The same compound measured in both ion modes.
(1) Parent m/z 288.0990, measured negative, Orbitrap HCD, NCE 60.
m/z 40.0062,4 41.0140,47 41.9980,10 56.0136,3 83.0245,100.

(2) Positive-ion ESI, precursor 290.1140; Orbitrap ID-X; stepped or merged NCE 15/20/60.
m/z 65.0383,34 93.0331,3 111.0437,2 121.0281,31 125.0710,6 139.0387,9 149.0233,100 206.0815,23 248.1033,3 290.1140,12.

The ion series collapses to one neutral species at 289.1063 from 288.0990 as [M-H]-, 289.1067 from 290.1140 as [M+H]+.
FORMULA	C14H15N3O4
FRAGMENTS	from the [M-H]- precursor, 83.0245 C3H3N2O-, 41.9980 CNO-, 41.0140 CHN2-, 40.0062 CN2-
SMILES	CCC(NC(=O)c1cccc(C(=O)O)c1)c1noc(C)n1
NAME	3-{[1-(5-methyl-1,2,4-oxadiazol-3-yl)propyl]carbamoyl}benzoic acid
